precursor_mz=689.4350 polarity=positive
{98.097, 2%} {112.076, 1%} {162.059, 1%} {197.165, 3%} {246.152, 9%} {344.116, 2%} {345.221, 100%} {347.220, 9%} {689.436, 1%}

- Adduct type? [2M+H]+
- what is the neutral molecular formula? C17H32N2O3S
- Which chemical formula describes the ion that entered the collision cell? C34H65N4O6S2+
- Which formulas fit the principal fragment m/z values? 345.221 C17H33N2O3S+, 246.152 C12H24NO2S+, 197.165 C11H21N2O+
- Double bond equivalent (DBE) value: 3
- Groups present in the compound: lactam, sulfonamide, piperidine
- Name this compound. 1-{[1-(3,3-dimethylbutanesulfonyl)piperidin-4-yl]methyl}piperidin-2-one
- Write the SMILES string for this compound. CC(C)(C)CCS(=O)(=O)N1CCC(CN2CCCCC2=O)CC1
- Instrument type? Bruker timsTOF Pro 2
- CE: 20/40/60 eV combined
- Collision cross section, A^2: 265.1
